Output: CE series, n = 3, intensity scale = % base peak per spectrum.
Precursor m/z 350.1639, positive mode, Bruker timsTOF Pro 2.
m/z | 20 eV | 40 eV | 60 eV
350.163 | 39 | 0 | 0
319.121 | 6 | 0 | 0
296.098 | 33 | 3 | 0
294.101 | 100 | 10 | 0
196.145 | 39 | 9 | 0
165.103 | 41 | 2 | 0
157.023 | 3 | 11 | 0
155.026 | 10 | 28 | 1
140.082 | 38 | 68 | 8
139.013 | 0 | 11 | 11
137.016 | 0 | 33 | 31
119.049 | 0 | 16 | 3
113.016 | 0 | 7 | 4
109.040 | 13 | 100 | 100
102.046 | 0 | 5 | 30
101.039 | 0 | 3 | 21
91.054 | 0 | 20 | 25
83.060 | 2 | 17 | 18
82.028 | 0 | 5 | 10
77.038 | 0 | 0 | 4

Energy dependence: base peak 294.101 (C14H17ClN3O2+) at low CE -> 109.040 (C5H5N2O+) at high CE.
- Selected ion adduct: [M+H]+
- Neutral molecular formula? C18H24ClN3O2
- Connectivity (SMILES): Cc1nn(C(C)(C)C)cc1C(=O)N(C)C(CO)c1ccc(Cl)cc1
